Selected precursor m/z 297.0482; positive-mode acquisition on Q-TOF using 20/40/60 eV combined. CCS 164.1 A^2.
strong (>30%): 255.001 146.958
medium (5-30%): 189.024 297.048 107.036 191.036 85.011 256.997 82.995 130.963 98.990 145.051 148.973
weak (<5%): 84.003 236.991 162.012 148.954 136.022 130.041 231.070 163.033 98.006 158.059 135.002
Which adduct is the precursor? [M+H]+. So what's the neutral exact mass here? 296.0402. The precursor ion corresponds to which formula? C11H13N4O2S2+. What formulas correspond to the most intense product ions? 255.001 C8H7N4O2S2+; 148.973 C4H5O2S2+; 146.958 C4H3O2S2+; 130.963 C4H3OS2+; 107.036 C4H3N4+; 85.011 C4H5S+; 84.003 C4H4S+; 82.995 C4H3S+. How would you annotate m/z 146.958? C4H3O2S2+. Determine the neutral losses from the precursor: C3H6 (propene) to 255.001. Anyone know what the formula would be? C11H12N4O2S2. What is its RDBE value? 8. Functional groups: aniline nitrogen; nitrile; sulfonamide; thiophene; pyrazole. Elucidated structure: CC(C)n1cc(C#N)c(NS(=O)(=O)c2cccs2)n1.
